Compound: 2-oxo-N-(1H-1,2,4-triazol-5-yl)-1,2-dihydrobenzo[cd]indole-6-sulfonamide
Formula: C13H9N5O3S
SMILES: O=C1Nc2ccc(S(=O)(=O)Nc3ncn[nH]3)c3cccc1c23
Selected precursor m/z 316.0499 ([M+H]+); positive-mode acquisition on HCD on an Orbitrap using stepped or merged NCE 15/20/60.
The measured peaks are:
140.0494, 8 = C10H6N+ | 156.0442, 3 | 168.0445, 24 = C11H6NO+ | 172.0394, 3 | 184.0393, 41 | 186.0550, 41 | 196.0506, 6 | 232.0064, 100 = C11H6NO3S+ | 316.0498, 5 = C13H10N5O3S+
